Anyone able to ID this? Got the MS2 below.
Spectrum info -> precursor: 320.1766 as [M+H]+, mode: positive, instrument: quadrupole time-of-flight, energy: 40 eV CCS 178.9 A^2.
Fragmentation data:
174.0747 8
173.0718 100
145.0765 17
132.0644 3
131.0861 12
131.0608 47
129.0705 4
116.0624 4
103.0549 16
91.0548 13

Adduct [M+H]+ -> M = 320.1766 - 1.0073 = 319.1693 Da
Entry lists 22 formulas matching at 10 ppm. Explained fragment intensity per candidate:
C17H22FN3O2 -0.9 ppm, 95%
C8H24F2N7O2P -1.2 ppm, 61%
C20H21N3O +2.7 ppm, 95%
C17H25N3OS -7.9 ppm, 95%
Coverage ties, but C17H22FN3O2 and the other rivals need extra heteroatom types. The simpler C20H21N3O is right (+2.7 ppm; RDBE 12).
Top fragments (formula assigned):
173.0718 C10H9N2O+, loss of C10H13N
145.0765 C9H9N2+, loss of C11H13NO
131.0608 C8H7N2+, loss of C12H15NO
103.0549 C8H7+, loss of C12H15N3O
91.0548 C7H7+, loss of C13H15N3O
Substructures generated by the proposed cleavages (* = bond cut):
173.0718 *C(=O)CCc1nc2ccccc2[nH]1
145.0765 *CCc1nc2ccccc2[nH]1
131.0608 *Cc1nc2ccccc2[nH]1
Best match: O=C(CCc1nc2ccccc2[nH]1)NCC1(c2ccccc2)CC1 [C20H21N3O]
